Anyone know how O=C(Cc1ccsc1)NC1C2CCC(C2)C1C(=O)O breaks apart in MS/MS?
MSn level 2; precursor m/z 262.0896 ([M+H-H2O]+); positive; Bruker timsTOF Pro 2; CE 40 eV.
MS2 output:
72.0461	6
77.0383	5
91.0560	7
93.0344	81
96.0437	5
97.0113	34
121.0654	100
138.0913	14
CCS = 157.2
